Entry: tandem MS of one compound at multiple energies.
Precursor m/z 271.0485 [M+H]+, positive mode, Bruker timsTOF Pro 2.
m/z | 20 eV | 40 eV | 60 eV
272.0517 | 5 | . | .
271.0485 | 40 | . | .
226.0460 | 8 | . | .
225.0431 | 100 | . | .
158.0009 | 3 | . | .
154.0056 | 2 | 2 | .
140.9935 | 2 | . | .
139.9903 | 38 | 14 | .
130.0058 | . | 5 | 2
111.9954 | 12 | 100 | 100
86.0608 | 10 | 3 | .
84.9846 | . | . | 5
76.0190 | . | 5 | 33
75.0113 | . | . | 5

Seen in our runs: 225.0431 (C10H10ClN2O2+) tops the low-energy scan, 111.9954 (C5H3ClN+) tops the high-energy scan.
Question: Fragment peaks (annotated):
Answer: 225.0431 C10H10ClN2O2+; 139.9903 C6H3ClNO+; 111.9954 C5H3ClN+; 86.0608 C4H8NO+; 76.0190 C5H2N+
Question: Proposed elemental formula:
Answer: C11H11ClN2O4
Question: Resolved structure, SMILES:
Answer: O=C(O)C1CN(C(=O)c2ccc(Cl)cn2)CCO1
Question: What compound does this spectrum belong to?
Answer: 4-(5-chloropyridine-2-carbonyl)morpholine-2-carboxylic acid
